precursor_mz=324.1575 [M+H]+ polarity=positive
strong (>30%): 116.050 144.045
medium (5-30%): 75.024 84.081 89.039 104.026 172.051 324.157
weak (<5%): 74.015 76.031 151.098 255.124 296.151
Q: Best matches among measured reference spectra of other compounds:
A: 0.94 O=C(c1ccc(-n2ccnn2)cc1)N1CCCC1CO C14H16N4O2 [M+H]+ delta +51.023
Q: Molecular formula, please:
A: C16H17N7O
Q: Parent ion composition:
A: C16H18N7O+
Q: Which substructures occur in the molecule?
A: amide; benzene ring; piperidine
Q: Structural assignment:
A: O=C(c1ccc(-n2ccnn2)cc1)N1CCCCC1c1nnc[nH]1
Q: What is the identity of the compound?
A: 1-[4-(1H-1,2,3-triazol-1-yl)benzoyl]-2-(4H-1,2,4-triazol-3-yl)piperidine
Q: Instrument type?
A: Bruker timsTOF Pro 2
Q: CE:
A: 20/40/60 eV combined
Q: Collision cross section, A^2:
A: 180.5
